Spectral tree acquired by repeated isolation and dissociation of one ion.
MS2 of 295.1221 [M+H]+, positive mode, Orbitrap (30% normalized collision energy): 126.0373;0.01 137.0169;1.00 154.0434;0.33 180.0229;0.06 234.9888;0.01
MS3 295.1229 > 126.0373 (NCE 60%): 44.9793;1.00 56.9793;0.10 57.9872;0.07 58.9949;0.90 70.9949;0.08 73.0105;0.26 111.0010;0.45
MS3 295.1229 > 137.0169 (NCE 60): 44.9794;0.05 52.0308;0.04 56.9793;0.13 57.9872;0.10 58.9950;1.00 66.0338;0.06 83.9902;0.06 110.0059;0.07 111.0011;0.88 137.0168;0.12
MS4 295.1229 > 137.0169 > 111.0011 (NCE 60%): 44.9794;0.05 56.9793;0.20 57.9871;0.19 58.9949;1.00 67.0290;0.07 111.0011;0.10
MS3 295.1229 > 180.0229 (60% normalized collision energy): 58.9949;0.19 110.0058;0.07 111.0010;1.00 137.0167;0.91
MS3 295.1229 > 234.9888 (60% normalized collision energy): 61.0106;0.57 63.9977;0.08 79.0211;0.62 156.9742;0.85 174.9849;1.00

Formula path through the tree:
C13H19N4O2S+ -(C7H14N2O2)-> C6H5N2S+ -(C2H2)-> C4H3N2S+
C13H19N4O2S+ -(C6H13NO)-> C7H6N3OS+
1. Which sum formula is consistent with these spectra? C13H18N4O2S
2. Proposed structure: c1cn2cc(CNC(=O)NC3CCC(O)CC3)nc2s1
